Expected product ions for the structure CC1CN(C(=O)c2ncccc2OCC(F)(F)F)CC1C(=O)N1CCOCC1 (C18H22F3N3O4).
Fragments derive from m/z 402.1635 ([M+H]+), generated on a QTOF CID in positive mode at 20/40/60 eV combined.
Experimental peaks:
84.0250; 3.9 / 96.0248; 3.9 / 112.0198; 2.9 / 156.0261; 9.5 / 176.0325; 66.4 / 204.0275; 34.5 / 315.0963; 3.1 / 402.1654; 100.0
Ion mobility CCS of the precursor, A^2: 188.4
